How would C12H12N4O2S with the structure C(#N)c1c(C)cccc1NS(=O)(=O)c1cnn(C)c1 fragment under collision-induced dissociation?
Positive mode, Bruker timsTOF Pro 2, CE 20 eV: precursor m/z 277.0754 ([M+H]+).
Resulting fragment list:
high [30-100%] | 83.061 [C4H7N2+]	131.061 [C8H7N2+]	145.007 [C4H5N2O2S+]	277.075 [C12H13N4O2S+]
mid [5-30%] | 213.113
low [0-5%] | 82.053 [C4H6N2+]	104.050 [C7H6N+]	147.002 [C7H3N2S+]	160.007
